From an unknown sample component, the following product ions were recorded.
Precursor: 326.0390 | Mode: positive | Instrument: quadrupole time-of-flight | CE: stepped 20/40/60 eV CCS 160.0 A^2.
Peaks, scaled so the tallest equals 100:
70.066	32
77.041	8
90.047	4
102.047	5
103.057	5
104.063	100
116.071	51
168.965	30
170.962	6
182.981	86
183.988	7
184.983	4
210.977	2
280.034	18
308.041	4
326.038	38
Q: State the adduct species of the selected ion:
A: [M+H]+
Q: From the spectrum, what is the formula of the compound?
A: C14H16BrNO3
Q: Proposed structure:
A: N1(C(=O)CCc2ccccc2Br)CCCC1C(=O)O
